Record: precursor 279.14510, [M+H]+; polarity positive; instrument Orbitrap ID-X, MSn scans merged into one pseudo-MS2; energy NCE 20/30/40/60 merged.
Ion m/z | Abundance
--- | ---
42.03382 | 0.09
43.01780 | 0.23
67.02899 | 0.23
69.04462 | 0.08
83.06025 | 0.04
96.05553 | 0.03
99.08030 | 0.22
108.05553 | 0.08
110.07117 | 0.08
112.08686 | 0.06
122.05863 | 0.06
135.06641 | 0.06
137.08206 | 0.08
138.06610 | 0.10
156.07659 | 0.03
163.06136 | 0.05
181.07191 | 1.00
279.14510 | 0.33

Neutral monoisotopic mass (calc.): 278.1379. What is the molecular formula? C13H18N4O3. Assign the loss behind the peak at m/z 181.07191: C6H10O. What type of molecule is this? Organoheterocyclic compounds > Imidazopyrimidines > Purines and purine derivatives. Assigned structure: CC(=O)CCCCn1c(=O)c2c(ncn2C)n(C)c1=O. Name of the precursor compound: pentoxifylline.
